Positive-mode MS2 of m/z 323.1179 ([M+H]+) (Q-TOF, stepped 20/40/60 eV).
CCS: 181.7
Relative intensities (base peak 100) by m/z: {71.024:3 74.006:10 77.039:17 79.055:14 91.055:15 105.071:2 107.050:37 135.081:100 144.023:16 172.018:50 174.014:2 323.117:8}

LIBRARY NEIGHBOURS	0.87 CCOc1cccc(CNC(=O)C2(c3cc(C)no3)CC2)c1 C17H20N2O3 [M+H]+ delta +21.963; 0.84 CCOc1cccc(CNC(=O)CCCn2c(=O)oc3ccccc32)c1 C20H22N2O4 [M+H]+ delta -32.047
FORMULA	C14H18N4O3S
DIAGNOSTIC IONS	91.055 = benzyl/tropylium; 77.039 = phenyl
RDBE	8
GROUPS	amide, thioether, benzene ring
SMILES	CCOc1cccc(CNC(=O)CSc2n[nH]c(=O)n2C)c1
